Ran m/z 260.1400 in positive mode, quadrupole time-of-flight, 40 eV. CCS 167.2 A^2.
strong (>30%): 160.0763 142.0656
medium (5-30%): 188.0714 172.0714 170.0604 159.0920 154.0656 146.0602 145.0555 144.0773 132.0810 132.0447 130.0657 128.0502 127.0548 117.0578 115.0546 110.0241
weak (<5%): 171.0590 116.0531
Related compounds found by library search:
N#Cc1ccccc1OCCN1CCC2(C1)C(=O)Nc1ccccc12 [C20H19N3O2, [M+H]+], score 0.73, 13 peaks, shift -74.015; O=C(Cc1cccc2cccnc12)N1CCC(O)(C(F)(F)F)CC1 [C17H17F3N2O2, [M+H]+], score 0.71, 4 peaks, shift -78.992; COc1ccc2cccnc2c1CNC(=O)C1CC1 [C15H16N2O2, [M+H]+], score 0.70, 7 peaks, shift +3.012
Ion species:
[M+H]+
Formulas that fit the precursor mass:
C9H20F3N3S (-1.1 ppm), C14H17N3O2 (+2.5 ppm), C8H19F2N3O4 (-6.3 ppm), C9H17F4N3O (+7.5 ppm); 12 CHNOPSFCl formulas within 10 ppm
Empirical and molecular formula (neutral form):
C14H17N3O2
What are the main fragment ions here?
160.0763 C10H10NO+, 115.0546 C9H7+, 110.0241 C5H4NO2+
Identify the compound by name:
N-{3-[(ethylamino)methyl]phenyl}-5-methyl-1,3-oxazole-4-carboxamide
Assigned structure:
CCNCc1cccc(NC(=O)c2ncoc2C)c1
